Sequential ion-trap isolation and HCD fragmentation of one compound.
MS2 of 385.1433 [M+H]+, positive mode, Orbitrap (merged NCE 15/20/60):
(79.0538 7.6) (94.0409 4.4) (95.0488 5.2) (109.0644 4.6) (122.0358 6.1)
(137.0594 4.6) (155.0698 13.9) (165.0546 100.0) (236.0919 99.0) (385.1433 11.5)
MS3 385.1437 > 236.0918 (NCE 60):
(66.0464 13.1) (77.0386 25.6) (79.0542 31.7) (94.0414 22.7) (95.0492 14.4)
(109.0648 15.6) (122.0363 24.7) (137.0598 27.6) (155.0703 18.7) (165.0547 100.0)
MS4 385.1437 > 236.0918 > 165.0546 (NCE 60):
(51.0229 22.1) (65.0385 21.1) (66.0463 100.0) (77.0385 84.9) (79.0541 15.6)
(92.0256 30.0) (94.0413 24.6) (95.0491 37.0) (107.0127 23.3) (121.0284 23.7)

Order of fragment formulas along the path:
C17H25N2O6S+ -(C5H11NO2S)-> C12H14NO4+ -(C3H5NO)-> C9H9O3+
Formula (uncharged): C17H24N2O6S
Write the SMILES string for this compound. COc1ccc(C(=O)NCCC(=O)NC(CCSC)C(=O)O)cc1OC
